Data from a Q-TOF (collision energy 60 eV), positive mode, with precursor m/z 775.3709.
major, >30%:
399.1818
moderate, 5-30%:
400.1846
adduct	[2M+Na]+
neutral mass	376.1911
formula	C19H25FN4O3
